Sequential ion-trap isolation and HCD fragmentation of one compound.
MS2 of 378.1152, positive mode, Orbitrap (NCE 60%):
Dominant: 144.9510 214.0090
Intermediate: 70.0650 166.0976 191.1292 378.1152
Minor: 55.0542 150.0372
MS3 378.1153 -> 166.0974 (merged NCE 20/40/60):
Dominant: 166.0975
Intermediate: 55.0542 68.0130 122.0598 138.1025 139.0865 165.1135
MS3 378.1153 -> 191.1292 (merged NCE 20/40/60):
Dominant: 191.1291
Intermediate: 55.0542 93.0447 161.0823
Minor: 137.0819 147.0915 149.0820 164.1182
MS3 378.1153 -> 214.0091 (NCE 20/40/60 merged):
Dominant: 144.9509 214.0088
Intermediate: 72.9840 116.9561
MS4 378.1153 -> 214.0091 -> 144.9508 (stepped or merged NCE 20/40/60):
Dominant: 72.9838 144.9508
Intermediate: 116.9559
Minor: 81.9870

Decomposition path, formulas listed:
C17H21ClN5OS+ -(C9H9ClN2S)-> C8H12N3O+
C17H21ClN5OS+ -(C7H6ClNOS)-> C10H15N4+
C17H21ClN5OS+ -(C8H12N4)-> C9H9ClNOS+ -(C4H7N)-> C5H2ClOS+
- Ion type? [M+H]+
- What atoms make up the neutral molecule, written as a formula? C17H20ClN5OS
- SMILES: c1cc(Cl)sc1C(=O)N1CCN(C2=CC3=NC(CC)CN3C=N2)CC1
- Which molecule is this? 1-(5-CHLOROTHIOPHENE-2-CARBONYL)-4-{2-ETHYL-2H,3H-IMIDAZO[1,2-C]PYRIMIDIN-7-YL}PIPERAZINE
